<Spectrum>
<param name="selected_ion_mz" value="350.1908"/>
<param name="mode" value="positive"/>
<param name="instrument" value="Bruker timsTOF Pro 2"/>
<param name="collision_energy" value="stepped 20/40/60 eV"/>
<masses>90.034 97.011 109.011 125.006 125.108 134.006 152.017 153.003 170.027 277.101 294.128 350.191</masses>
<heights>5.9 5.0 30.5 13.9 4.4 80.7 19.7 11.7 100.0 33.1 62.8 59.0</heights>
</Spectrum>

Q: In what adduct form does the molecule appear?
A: [M+H]+
Q: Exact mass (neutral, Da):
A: 349.1824
Q: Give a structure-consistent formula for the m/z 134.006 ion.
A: C7H4NS+
Q: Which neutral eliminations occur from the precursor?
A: C4H8 (butene) to 294.128
Q: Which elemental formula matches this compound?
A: C18H27N3O2S
Q: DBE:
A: 7
Q: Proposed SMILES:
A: CC(C)(C)NS(=O)(=O)c1ccccc1CNC1CCCC(C#N)C1
